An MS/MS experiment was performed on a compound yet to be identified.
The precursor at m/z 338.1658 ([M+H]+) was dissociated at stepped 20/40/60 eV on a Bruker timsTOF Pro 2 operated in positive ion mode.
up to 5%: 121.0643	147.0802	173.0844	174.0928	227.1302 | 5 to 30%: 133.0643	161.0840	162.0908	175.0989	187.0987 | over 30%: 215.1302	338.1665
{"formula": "C15H23N5O2S", "smiles": "Cc1nc(N2CCCC(CN(C)S(C)(=O)=O)C2)c2cc[nH]c2n1"}
